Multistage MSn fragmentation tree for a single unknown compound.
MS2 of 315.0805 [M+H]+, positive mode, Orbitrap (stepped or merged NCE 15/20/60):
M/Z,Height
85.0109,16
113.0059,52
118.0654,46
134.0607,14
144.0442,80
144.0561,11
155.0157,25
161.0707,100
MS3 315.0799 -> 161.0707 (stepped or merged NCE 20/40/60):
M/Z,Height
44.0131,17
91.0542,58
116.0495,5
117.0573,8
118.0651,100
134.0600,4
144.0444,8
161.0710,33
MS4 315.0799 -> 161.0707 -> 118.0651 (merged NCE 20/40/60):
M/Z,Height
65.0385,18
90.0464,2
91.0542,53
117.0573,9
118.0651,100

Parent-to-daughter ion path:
C16H15N2O3S+ -(C7H6O2S)-> C9H9N2O+ -(CHNO)-> C8H8N+
Formula	C16H14N2O3S
Smiles	O=C(O)CC(NC(=O)c1ccc2cc[nH]c2c1)c1cccs1
